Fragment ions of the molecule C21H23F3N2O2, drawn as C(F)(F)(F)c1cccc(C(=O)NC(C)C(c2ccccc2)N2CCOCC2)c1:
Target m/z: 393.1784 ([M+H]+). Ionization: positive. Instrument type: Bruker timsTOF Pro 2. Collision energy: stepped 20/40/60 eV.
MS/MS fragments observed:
145.0266 34 C7H4F3+
173.0215 100 C8H4F3O+
306.1106 62 C17H15F3NO+
393.1786 15 C21H24F3N2O2+
